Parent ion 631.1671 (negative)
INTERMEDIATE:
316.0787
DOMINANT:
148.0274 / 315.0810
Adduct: [2M-H]-
Formula: C16H16N2O3S
Precursor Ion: C32H31N4O6S2-
Instrument: Bruker timsTOF Pro 2
Collision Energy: 20/40/60 eV combined
Ccs: 235.9
